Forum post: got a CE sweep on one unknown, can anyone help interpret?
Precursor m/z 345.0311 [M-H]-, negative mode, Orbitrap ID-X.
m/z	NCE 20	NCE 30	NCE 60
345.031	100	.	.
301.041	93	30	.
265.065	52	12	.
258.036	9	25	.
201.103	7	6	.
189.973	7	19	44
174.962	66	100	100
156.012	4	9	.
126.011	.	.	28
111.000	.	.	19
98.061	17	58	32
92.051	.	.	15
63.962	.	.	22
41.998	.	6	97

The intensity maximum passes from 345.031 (C13H14ClN2O5S-) at low energy to 174.962 (C6H4ClO2S-) at high energy.
- Elemental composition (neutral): C13H15ClN2O5S
- Deduced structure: NC(=O)C1CCCN(S(=O)(=O)c2ccc(C(=O)O)cc2Cl)C1
